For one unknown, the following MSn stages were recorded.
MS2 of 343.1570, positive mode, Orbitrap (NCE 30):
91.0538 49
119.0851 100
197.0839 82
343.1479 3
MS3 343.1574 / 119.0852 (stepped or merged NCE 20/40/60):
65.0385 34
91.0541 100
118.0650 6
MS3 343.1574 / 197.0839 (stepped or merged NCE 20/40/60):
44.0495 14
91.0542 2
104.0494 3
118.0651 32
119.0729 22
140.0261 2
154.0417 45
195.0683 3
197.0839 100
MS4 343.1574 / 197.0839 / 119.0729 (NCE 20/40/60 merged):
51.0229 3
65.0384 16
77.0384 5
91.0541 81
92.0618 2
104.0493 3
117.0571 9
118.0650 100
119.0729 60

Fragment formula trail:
C20H24ClN2O+, minus C11H13ClN2O gives C9H11+
C20H24ClN2O+, minus C10H10O gives C10H14ClN2+, minus C2H5ClN gives C8H9N+
Precursor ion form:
[M+H]+
Elemental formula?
C20H23ClN2O
SMILES:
CCC(C(=O)N1CCN(c2cccc(Cl)c2)CC1)c1ccccc1
